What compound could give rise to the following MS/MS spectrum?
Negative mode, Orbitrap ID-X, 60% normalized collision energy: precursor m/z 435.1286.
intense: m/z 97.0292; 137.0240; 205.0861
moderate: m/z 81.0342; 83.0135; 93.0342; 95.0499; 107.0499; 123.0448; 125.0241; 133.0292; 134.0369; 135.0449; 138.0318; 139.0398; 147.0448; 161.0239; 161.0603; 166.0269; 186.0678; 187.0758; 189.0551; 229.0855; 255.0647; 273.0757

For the [M-H]- case the neutral comes to 435.1286 + 1.0073 = 436.1359 Da.
There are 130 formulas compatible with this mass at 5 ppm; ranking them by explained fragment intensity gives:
C20H19F3N4O4 +0.1 ppm, 100%
C16H25ClN4O8 -0.5 ppm, 100%
C18H16N10O4 +0.6 ppm, 100%
C21H24O10 -2.5 ppm, 97%
Equal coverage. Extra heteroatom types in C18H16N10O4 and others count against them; C21H24O10 stands (-2.5 ppm, RDBE 10).
Fragment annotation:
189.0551 C11H9O3-, loss of C10H14O7
187.0758 C12H11O2-, loss of C9H12O8
137.0240 C7H5O3-, loss of C14H18O7
135.0449 C8H7O2-, loss of C13H16O8
133.0292 C8H5O2-, loss of C13H18O8
123.0448 C7H7O2-, loss of C14H16O8
97.0292 C5H5O2-, loss of C16H18O8
95.0499 C6H7O-, loss of C15H16O9
93.0342 C6H5O-, loss of C15H18O9
Annotation: OCC1OC(Oc2cc(O)c3c(c2)OC(c2ccc(O)cc2)C(O)C3)C(O)C(O)C1O, C21H24O10
Which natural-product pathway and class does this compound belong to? Shikimates and Phenylpropanoids / Flavonoids / Flavan-3-ols
